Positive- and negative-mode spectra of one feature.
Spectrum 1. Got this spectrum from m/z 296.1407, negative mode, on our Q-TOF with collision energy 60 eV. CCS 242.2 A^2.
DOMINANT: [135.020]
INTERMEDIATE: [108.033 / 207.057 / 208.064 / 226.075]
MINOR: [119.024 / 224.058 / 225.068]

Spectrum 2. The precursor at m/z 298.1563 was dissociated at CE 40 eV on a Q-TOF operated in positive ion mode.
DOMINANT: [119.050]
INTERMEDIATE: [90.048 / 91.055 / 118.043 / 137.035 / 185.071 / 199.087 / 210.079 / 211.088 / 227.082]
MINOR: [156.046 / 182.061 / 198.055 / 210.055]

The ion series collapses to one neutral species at 297.1480 from 296.1407 as [M-H]-, 297.1490 from 298.1563 as [M+H]+.
Question: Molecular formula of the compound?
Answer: C17H19N3O2
Question: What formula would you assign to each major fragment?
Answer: from the [M-H]- precursor, 226.075 C13H10N2O2-, 208.064 C13H8N2O-, 207.057 C13H7N2O-, 135.020 C6H3N2O2-, 108.033 C5H4N2O-
Question: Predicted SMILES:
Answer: O=C(Nc1cnccc1O)c1cccc(CN2CCCC2)c1
